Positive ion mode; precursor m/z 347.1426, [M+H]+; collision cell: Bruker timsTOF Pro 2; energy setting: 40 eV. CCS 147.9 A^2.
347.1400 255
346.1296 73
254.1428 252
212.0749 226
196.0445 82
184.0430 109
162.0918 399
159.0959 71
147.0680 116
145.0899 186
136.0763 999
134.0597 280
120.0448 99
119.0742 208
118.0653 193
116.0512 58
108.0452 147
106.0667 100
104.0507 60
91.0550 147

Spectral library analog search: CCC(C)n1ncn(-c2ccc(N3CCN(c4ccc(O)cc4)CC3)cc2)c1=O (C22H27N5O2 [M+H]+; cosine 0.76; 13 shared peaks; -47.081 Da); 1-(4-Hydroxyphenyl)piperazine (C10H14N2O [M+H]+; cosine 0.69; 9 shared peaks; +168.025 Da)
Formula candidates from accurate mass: C18H22N2O3S (+0.6 ppm), C26H18O (-1.3 ppm), C11H22N8OS2 (-1.4 ppm), C23H19FO2 (-4.6 ppm), C13H20ClFN6O2 (+9.5 ppm); 76 CHNOPSFCl formulas within 10 ppm
Formula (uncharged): C18H22N2O3S
Translate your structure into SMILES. CCS(=O)(=O)c1ccc(N2CCN(c3ccc(O)cc3)CC2)cc1
Any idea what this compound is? 4-{4-[4-(ethanesulfonyl)phenyl]piperazin-1-yl}phenol
